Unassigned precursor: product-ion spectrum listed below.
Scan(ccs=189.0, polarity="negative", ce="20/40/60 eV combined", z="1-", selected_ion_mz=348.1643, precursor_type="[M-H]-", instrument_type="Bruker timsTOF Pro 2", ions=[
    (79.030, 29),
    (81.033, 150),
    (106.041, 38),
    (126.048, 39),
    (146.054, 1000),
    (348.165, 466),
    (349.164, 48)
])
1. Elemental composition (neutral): C17H21F2N5O
2. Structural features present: aniline nitrogen; urea; benzene ring; piperidine; pyrazole
3. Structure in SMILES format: c1c(NC(=O)NC2CCCN(c3ccccc3)C2)cnn1CC(F)F
